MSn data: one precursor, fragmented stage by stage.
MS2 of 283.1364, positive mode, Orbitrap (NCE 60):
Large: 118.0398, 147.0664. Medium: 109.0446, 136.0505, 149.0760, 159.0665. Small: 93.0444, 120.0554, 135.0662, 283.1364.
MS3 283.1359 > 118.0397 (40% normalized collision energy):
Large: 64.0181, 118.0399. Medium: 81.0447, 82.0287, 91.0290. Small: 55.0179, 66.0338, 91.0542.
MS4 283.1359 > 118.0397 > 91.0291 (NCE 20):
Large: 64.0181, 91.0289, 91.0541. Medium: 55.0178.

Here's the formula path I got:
C16H16FN4+ -(C10H12FN)-> C6H4N3+ -(CHN)-> C5H3N2+
Question: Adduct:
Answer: [M+H]+
Question: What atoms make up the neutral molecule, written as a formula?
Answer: C16H15FN4
Question: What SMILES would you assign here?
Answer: c1(N2CCC(c3ccccc3F)C2)ncnc2[nH]ccc12
